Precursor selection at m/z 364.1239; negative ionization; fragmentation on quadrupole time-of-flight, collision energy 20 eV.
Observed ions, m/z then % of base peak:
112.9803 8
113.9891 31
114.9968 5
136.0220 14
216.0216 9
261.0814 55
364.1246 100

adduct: [M-H]-
neutral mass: 365.1310
fragments: 261.0814 C12H13N4OS-
formula: C19H19N5OS
rdbe: 13
groups: urea, benzene ring, pyridine, pyrrolidine
smiles: n1nc(CNC(=O)N2CCCC2c2ccncc2)sc1-c1ccccc1
name: N-[(5-phenyl-1,3,4-thiadiazol-2-yl)methyl]-2-(pyridin-4-yl)pyrrolidine-1-carboxamide
